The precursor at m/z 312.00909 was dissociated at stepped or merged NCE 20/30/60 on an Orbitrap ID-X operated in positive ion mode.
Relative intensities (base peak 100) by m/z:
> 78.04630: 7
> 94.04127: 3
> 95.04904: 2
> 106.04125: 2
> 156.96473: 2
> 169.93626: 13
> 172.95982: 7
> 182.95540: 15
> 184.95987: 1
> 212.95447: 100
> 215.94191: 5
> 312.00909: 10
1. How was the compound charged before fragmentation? [M+H]+
2. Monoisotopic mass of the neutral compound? 311.0018
3. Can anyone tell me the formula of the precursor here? C10H11BrN5O2+
4. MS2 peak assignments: 212.95447 C8H6BrO2+, 172.95982 C6H6BrO+, 169.93626 C6H3BrO+, 78.04630 C6H6+
5. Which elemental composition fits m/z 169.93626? C6H3BrO+
6. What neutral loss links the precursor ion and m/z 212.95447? C2H5N5
7. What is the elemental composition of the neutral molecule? C10H10BrN5O2
8. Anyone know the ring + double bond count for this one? 8
9. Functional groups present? amide, methoxy, benzene ring, aryl bromide
10. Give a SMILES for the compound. COc1ccc(Br)cc1C(=O)Nc1nnn(C)n1
